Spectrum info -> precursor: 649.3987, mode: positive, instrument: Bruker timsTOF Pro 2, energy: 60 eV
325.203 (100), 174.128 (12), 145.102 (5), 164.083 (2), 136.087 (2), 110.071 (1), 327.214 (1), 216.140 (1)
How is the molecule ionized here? [2M+H]+
So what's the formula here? C19H24N4O
Ion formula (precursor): C38H49N8O2+
What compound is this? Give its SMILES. Cc1nnc2n1CC(C(=O)N1CC(C)CC1c1ccccc1)CC2
